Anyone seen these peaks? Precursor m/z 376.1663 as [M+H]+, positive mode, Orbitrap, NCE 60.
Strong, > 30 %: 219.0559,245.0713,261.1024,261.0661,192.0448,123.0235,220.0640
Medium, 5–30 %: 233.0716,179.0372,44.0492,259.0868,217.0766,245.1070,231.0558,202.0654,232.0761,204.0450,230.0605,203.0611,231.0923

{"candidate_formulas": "C19H22FN3O4 (-1.1 ppm), C12H28ClFN5O3P (-3.2 ppm), C12H19F6N7 (-4.2 ppm); 43 CHNOPSFCl formulas within 5 ppm", "formula": "C19H22FN3O4", "fragments": "233.0716 C12H10FN2O2+; 220.0640 C11H9FN2O2+; 219.0559 C11H8FN2O2+; 217.0766 C12H10FN2O+; 44.0492 C2H6N+", "rdbe": "10", "class": "Organoheterocyclic compounds > Quinolines and derivatives > Quinoline carboxylic acids", "groups": "carboxylic acid, methoxy, secondary amine, aniline nitrogen, benzene ring, pyridine, piperazine", "smiles": "COc1c(N2CCNC(C)C2)c(F)cc2c(=O)c(C(=O)O)cn(C3CC3)c12", "name": "Gatifloxacin"}
